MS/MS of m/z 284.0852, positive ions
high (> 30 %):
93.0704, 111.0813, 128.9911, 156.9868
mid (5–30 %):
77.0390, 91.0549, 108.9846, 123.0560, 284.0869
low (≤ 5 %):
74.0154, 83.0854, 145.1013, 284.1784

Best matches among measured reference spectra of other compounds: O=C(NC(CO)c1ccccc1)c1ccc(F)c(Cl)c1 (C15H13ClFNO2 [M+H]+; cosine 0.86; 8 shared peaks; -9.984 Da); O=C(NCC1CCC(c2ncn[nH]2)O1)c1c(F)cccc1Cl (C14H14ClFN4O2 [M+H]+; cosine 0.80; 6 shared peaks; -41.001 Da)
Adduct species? [M+H-H2O]+
Exact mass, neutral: 301.0881
What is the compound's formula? C14H17ClFNO3
What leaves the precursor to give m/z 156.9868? C7H13NO
Class-specific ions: 77.0390 = phenyl
Groups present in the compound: carboxylic acid, amide, benzene ring, aryl fluoride, aryl chloride
In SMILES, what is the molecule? CC(C)CC(CNC(=O)c1cccc(F)c1Cl)C(=O)O
MS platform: Bruker timsTOF Pro 2
CE: stepped 20/40/60 eV
CCS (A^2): 164.9
